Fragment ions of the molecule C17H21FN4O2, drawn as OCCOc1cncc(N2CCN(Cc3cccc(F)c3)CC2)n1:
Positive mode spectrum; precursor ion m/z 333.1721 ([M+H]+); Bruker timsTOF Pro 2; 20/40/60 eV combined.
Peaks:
109.0455|62(C7H6F+) 124.0512|13 138.0670|26 156.0771|10(C6H10N3O2+) 182.0929|21(C8H12N3O2+) 209.1038|9(C9H13N4O2+) 289.1462|9(C15H18FN4O+) 333.1726|100(C17H22FN4O2+)
Ion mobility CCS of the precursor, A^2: 177.4
